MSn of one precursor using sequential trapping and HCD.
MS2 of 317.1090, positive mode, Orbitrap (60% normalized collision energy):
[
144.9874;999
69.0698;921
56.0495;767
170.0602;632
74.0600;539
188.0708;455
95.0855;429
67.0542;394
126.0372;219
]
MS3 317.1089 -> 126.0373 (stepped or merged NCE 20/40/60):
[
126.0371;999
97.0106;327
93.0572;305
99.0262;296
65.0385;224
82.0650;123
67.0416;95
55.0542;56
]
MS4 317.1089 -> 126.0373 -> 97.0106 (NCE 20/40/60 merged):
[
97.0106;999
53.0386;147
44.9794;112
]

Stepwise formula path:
C14H22ClN2O2S+ -(C8H14ClNO2)-> C6H8NS+ -(CH3N)-> C5H5S+
- PRECURSOR_TYPE: [M+H]+
- Based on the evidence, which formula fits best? C14H21ClN2O2S
- Candidate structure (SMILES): CC1(C)CC(NC(=O)NCCc2ccc(Cl)s2)CCO1
